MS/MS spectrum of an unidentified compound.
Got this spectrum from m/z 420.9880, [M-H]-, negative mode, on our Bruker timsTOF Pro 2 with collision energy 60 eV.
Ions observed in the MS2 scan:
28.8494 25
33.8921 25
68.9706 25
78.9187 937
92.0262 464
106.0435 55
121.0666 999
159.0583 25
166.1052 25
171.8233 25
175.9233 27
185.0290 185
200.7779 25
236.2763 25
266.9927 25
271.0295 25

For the [M-H]- case the neutral comes to 420.9880 + 1.0073 = 421.9953 Da.
Elemental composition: C17H15BrN2O4S, +4.0 ppm, RDBE 11.
Major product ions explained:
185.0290 C8H9O3S-, loss of C9H5BrN2O
121.0666 C8H9O-, loss of C9H5BrN2O3S
106.0435 C7H6O-, loss of C10H8BrN2O3S
92.0262 C6H4O-, loss of C11H10BrN2O3S
78.9187 Br-, loss of C17H14N2O4S; bromide
Substructures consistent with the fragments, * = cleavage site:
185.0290 *S(=O)(=O)c1cccc(OCC)c1
121.0666 *c1cccc(OCC)c1
106.0435 *COc1cccc(*)c1
92.0262 *Oc1cccc(*)c1
Everything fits O(CC)c1cccc(S(=O)(=O)Nc2noc(-c3ccccc3)c2Br)c1, a C17H15BrN2O4S molecule.
